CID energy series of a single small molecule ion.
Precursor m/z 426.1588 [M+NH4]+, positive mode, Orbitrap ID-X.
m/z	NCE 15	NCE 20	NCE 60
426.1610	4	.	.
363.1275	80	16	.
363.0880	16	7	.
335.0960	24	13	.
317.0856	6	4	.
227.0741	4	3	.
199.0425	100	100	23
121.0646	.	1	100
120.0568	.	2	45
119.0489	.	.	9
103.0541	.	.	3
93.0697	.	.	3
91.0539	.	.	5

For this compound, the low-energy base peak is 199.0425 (C9H11O3S+) and the high-energy base peak is 121.0646 (C8H9O+).
- Formula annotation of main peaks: 363.1275 C19H23O5S+; 335.0960 C17H19O5S+; 199.0425 C9H11O3S+; 121.0646 C8H9O+; 120.0568 C8H8O+
- Elemental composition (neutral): C20H24O7S
- What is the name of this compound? Tesaglitazar
- Structure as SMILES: CCOC(Cc1ccc(OCCc2ccc(OS(C)(=O)=O)cc2)cc1)C(=O)O
